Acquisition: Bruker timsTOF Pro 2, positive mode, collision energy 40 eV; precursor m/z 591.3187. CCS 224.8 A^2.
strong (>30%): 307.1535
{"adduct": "[2M+Na]+", "formula": "C16H20N4O", "fragments": "307.1535 C16H20N4NaO+"}
